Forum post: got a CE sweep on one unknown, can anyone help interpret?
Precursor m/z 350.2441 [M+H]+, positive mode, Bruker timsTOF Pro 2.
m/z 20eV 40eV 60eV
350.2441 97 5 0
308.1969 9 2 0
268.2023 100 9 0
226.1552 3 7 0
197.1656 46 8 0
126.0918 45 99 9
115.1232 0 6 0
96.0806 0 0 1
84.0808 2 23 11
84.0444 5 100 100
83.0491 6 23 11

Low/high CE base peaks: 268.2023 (C14H26N3O2+) / 84.0444 (C4H6NO+).
{"formula": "C19H31N3O3", "smiles": "CC1CC1C(=O)N(C)C1CCCN(C(=O)C2CCC(=O)N2C(C)C)C1"}
